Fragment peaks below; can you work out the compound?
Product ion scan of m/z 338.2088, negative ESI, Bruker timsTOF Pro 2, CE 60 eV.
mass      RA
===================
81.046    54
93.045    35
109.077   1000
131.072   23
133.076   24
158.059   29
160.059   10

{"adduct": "[M+HCOO]-", "formula": "C16H27N3O2", "smiles": "COCC1(NC(=O)CCn2ccnc2C(C)C)CCCC1"}
